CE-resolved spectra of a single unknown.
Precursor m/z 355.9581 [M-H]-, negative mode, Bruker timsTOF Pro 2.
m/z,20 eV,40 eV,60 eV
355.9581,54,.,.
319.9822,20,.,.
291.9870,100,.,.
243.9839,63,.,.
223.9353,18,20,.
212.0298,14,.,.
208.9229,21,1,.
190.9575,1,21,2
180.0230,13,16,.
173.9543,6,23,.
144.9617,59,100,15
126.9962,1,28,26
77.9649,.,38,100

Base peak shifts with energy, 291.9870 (C10H11ClNO3S2-) first, then 77.9649 (NO2S-) at the top of the ramp.
formula	C11H13Cl2NO4S2
smiles	CSCCC(NS(=O)(=O)c1c(Cl)cccc1Cl)C(=O)O
